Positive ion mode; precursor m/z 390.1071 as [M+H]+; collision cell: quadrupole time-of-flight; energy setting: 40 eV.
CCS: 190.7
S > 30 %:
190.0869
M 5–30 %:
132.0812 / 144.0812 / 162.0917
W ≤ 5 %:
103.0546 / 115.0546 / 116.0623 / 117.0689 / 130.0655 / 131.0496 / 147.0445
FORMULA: C19H14F3N3O3
SMILES: O=C(O)C1CN(Cc2nc(-c3cc(F)c(F)c(F)c3)no2)Cc2ccccc21
